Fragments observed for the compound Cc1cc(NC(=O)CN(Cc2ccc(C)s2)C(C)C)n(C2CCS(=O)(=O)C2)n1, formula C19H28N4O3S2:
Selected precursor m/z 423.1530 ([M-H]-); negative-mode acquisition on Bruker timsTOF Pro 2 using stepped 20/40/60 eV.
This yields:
305.1439 999 C15H21N4OS-
193.1091 582
96.0564 309 C4H6N3-
195.1246 131
96.0448 48 C5H6NO-
122.0363 44 C5H4N3O-
423.1556 26 C19H27N4O3S2-
